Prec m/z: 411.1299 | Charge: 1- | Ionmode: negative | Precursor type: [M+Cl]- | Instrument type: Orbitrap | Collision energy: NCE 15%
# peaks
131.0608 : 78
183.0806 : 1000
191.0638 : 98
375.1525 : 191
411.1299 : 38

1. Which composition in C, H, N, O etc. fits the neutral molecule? C23H24N2OS
2. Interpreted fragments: 375.1525 C23H23N2OS-; 183.0806 C13H11O-; 131.0608 C8H7N2-
3. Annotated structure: Cc1ccccc1NC(S)=NCCOc1ccccc1Cc1ccccc1
